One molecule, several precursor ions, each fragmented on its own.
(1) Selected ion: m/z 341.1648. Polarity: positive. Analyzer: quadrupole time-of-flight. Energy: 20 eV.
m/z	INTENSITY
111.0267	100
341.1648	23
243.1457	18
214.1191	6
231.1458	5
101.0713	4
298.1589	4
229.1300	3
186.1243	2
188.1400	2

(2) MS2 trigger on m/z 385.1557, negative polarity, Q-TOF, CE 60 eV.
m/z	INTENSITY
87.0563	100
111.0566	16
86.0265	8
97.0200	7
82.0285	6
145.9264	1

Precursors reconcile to 340.1575 from 341.1648 as [M+H]+, 340.1575 from 385.1557 as [M+HCOO]-.
formula: C15H24N4O3S
fragments: from the [M+H]+ precursor, 243.1457 C10H19N4O3+; 231.1458 C9H19N4O3+; 214.1191 C9H16N3O3+; 111.0267 C6H7S+; 101.0713 C4H9N2O+
smiles: c1csc(CNC(=O)N2CCOC(CN(C)CC(N)=O)C2)c1C
